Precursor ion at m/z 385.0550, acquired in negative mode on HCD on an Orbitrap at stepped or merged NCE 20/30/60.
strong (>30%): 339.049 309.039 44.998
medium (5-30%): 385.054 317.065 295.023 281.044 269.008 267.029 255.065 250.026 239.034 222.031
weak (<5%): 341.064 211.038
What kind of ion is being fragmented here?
[M+HCOO]-
Formula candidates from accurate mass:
C19H13FO3S (-0.4 ppm), C8H18F2N2O6S2 (-1.9 ppm), C13H19Cl2FN2OS (-3.3 ppm), C12H10F2N6O2S (+4.1 ppm), C18H12O7 (-4.4 ppm); 61 CHNOPSFCl formulas within 5 ppm
Suggest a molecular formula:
C18H12O7
Fragmentation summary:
339.049 C18H11O7-; 309.039 C17H9O6-; 295.023 C16H7O6-; 267.029 C15H7O5-; 255.065 C15H11O4-; 239.034 C14H7O4-; 222.031 C14H6O3-; 44.998 CHO2-
Which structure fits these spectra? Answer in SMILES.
c1ccc2oc3cc4c(c(OC)c3c(=O)c2c1O)C1(O)C=COC1O4
Known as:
Austocystin I
